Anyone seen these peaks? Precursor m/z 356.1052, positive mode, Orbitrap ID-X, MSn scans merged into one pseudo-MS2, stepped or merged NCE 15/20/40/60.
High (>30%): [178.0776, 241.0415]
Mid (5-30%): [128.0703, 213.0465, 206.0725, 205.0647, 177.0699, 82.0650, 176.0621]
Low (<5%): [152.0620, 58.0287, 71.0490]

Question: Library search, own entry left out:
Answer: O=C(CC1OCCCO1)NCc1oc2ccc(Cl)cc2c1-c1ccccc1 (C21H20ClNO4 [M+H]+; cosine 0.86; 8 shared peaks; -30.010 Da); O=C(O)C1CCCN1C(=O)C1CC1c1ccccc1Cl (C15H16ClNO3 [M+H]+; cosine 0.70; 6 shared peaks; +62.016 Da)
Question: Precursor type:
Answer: [M+H]+
Question: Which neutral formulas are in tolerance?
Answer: C12H20Cl2FN5O2 (+0.3 ppm), C20H18ClNO3 (+1.1 ppm), C16H19FNO5P (-1.6 ppm), C15H27Cl2NS2 (+4.9 ppm); 48 CHNOPSFCl formulas within 5 ppm
Question: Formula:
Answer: C20H18ClNO3
Question: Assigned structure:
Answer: O=C(NCc1oc2ccc(Cl)cc2c1-c1ccccc1)C1CCOC1
Question: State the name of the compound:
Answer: N-[(5-chloro-3-phenyl-1-benzofuran-2-yl)methyl]oxolane-3-carboxamide
